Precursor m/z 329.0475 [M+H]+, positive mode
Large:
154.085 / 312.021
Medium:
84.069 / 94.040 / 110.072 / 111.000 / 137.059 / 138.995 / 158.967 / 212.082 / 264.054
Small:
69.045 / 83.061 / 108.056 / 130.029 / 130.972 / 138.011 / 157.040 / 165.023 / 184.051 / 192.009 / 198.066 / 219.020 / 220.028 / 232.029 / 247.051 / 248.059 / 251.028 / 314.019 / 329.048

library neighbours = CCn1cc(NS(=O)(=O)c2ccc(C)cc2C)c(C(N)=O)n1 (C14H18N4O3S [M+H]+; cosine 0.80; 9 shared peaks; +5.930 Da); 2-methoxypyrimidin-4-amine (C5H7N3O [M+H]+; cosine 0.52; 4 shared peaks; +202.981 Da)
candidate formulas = C12H19Cl2O4P (+1.3 ppm), C12H13ClN4O3S (+1.6 ppm), C10H12N6O3S2 (-3.1 ppm), C10H18ClN2O4PS (-3.4 ppm); 109 CHNOPSFCl formulas within 10 ppm
formula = C12H13ClN4O3S
fragments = 312.021 C12H11ClN3O3S+, 158.967 C6H4ClOS+, 111.000 C6H4Cl+, 110.072 C5H8N3+, 94.040 C4H4N3+
groups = amide, sulfonamide, benzene ring, pyrazole, aryl chloride
smiles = CCn1cc(NS(=O)(=O)c2cccc(Cl)c2)c(C(N)=O)n1
instrument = Bruker timsTOF Pro 2
collision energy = 20/40/60 eV combined
ccs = 168.4
